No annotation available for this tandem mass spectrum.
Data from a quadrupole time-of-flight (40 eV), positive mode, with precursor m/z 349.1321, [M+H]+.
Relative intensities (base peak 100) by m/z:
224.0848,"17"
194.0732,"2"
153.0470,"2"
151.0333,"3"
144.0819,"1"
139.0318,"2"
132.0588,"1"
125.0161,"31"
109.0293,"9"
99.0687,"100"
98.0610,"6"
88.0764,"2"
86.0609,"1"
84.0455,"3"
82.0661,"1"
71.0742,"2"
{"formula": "C18H21ClN2O3", "smiles": "Cc1ccoc1C(=O)NC(c1ccc(Cl)cc1)C1CN(C)CCO1", "name": "N-[(4-chlorophenyl)(4-methylmorpholin-2-yl)methyl]-3-methylfuran-2-carboxamide"}
